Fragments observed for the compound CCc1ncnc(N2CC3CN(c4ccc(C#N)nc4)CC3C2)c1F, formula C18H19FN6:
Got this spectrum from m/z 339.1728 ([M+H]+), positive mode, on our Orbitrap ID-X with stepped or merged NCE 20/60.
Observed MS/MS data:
339.172 100 C18H20FN6+
127.066 54 C6H8FN2+
154.077 9 C7H9FN3+
146.071 7 C8H8N3+
168.093 4 C8H11FN3+
213.114 3 C12H13N4+
170.071 2 C10H8N3+
44.049 2 C2H6N+
184.087 2 C11H10N3+
132.056 2 C7H6N3+
